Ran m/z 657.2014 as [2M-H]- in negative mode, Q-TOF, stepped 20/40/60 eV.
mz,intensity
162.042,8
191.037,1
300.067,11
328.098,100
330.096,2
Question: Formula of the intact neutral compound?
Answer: C16H16ClN5O
Question: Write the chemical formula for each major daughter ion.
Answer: 162.042 C6H4N5O-
Question: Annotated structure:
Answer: [nH]1c(NCC2(c3cccc(Cl)c3)CCC2)nc(=O)c2cn[nH]c12
